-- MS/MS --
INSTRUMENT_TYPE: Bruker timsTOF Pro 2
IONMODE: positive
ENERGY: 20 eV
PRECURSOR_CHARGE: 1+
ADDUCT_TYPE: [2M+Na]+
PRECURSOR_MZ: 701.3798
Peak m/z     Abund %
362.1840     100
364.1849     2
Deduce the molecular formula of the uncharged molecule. C20H25N3O2.
